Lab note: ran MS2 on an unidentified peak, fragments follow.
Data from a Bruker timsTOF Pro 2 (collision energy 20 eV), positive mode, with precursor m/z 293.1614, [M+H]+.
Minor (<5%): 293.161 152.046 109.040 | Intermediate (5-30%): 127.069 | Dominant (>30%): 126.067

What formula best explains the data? C14H20N4O3. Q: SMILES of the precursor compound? COc1nccc(NC(=O)NC2CCOC(C3CC3)C2)n1.
